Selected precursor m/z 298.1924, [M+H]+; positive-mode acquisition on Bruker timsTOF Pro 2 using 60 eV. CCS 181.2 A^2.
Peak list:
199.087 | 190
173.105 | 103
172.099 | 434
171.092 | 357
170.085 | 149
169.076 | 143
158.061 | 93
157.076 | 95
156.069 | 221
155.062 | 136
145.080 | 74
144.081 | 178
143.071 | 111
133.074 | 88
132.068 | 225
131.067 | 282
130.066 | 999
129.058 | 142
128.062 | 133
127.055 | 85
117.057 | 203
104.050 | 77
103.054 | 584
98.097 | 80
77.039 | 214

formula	C18H23N3O
smiles	Cc1cc(C)n(-c2ccc(C(=O)N3CCCCCC3)cc2)n1
